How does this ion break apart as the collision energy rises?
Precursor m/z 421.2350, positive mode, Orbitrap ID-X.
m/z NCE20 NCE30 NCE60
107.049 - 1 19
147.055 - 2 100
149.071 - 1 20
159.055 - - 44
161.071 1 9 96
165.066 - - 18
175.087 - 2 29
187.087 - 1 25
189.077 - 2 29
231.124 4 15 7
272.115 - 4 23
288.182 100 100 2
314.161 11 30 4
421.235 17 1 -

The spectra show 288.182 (C15H22N5O+) as the strongest signal at low energy, with 147.055 (C8H7N2O+) taking its place at high energy.
Q: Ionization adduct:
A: [M+H]+
Q: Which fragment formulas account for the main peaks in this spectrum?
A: 314.161 C16H20N5O2+; 288.182 C15H22N5O+; 272.115 C13H14N5O2+; 231.124 C12H15N4O+; 189.077 C9H9N4O+; 187.087 C11H11N2O+; 175.087 C10H11N2O+; 161.071 C9H9N2O+
Q: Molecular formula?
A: C23H28N6O2
Q: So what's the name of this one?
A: N-BENZYL-4-{3-[3-(PROPAN-2-YL)-1,2,4-OXADIAZOL-5-YL]PYRIDIN-2-YL}-1,4-DIAZEPANE-1-CARBOXAMIDE
Q: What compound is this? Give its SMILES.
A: CC(C)c1noc(-c2cccnc2N2CCCN(C(=O)NCc3ccccc3)CC2)n1
